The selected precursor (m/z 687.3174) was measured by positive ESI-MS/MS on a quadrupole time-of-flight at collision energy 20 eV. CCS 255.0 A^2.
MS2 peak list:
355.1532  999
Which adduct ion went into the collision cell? [2M+Na]+. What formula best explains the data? C20H20N4O. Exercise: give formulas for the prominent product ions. 355.1532 C20H20N4NaO+.
